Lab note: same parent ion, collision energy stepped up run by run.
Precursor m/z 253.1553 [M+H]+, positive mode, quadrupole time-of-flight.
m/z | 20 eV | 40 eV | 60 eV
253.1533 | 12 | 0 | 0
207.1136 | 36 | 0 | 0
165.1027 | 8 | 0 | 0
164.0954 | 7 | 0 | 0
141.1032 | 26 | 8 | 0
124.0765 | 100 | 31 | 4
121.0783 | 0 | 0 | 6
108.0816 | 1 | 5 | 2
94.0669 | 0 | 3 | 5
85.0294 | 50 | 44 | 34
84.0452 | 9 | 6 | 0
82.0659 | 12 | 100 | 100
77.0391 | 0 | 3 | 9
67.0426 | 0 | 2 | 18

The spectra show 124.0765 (C7H10NO+) as the strongest signal at low energy, with 82.0659 (C5H8N+) taking its place at high energy.
- Top-ranked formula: C13H20N2O3
- Compound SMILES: CCOC1CC1C(=O)NCCc1c(C)noc1C
